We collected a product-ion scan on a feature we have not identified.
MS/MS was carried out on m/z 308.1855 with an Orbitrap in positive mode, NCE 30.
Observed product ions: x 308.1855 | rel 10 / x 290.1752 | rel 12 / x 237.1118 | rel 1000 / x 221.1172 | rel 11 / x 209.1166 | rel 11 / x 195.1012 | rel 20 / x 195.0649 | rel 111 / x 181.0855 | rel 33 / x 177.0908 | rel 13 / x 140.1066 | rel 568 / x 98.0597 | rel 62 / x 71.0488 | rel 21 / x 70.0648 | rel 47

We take [M+H]+, so the intact neutral weighs 308.1855 - 1.0073 = 307.1782 Da.
Exam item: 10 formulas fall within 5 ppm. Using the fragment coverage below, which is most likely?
C15H27F2NOS +0.3 ppm, 98%
C17H25NO4 -0.4 ppm, 100%
C12H26ClN5O2 +2.3 ppm, 38%
C10H25N7O2S -2.7 ppm, 90%
C10H22FN7O3 +4.6 ppm, 39%
Coverage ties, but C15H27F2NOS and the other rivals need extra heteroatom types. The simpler C17H25NO4 is right (-0.4 ppm; RDBE 6).
Interpreting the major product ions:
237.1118 C13H17O4+, loss of pyrrolidine (C4H9N)
195.0649 C10H11O4+, loss of C7H15N
181.0855 C10H13O3+, loss of C7H13NO
140.1066 C8H14NO+, loss of C9H12O3
98.0597 C5H8NO+, loss of C12H18O3
70.0648 C4H8N+, loss of C13H18O4; pyrrolinium (proline/pyrrolidine immonium)
Substructure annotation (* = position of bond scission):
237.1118 *CCCC(=O)c1c(OC)cc(OC)cc1OC
195.0649 *C(=O)c1c(OC)cc(OC)cc1OC
140.1066 *C(=O)CCCN1CCCC1
70.0648 *N1CCCC1
The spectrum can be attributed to Buflomedil, C17H25NO4, COc1cc(OC)c(C(=O)CCCN2CCCC2)c(OC)c1.
